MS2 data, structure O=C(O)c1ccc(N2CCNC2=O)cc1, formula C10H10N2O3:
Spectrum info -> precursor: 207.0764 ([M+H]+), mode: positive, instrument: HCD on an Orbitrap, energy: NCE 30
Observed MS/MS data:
mz <- c(44.0495, 91.0542, 93.0573, 118.0651, 120.0807, 161.0708, 163.0865, 164.0703, 179.0816, 189.0658, 207.0764)
intensity <- c(241, 24, 30, 340, 447, 93, 1000, 26, 126, 341, 483)
annotation <- c("C2H6N+", NA, "C6H7N+", "C8H8N+", "C8H10N+", "C9H9N2O+", "C9H11N2O+", "C9H10NO2+", "C9H11N2O2+", "C10H9N2O2+", "C10H11N2O3+")
